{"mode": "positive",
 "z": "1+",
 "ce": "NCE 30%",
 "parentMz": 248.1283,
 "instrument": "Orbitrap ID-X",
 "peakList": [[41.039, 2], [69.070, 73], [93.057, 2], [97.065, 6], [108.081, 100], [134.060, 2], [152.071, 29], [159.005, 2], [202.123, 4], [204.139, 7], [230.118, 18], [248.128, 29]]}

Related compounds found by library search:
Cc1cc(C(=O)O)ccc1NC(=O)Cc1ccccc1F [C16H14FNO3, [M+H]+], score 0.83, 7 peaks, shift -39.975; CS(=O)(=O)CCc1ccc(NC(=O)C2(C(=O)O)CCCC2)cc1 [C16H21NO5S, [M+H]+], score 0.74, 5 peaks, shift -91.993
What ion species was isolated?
[M+H]+
What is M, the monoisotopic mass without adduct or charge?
247.1208
Formula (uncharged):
C14H17NO3
Annotate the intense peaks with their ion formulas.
230.118 C14H16NO2+; 204.139 C13H18NO+; 202.123 C13H16NO+; 152.071 C8H10NO2+; 108.081 C7H10N+; 97.065 C6H9O+; 69.070 C5H9+
List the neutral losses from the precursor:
H2O (water) to 230.118; CO2 (carbon dioxide) to 204.139; CH2O2 (formic acid (or H2O + CO)) to 202.123
In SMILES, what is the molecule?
N(C(=O)C1CCCC1)c1ccc(C(=O)O)c(C)c1
